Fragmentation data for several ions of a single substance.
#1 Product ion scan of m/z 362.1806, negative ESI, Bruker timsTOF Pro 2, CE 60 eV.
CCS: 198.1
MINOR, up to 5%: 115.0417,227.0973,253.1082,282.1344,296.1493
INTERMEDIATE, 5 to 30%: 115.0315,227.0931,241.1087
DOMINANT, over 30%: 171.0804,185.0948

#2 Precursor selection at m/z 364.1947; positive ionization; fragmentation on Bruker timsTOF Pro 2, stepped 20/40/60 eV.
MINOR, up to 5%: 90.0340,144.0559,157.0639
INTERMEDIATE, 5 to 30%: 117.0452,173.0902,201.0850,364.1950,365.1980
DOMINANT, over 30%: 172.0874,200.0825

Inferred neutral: 363.1879 from 362.1806 as [M-H]-; 363.1874 from 364.1947 as [M+H]+
Formula	C18H23F2N5O
Fragments	from the [M+H]+ precursor, 200.0825 C11H10N3O+, 172.0874 C10H10N3+, 90.0340 C6H4N+
Smiles	CCc1nc(-c2ccc(C(=O)N3CCCN(CC(F)F)CC3)cc2)n[nH]1
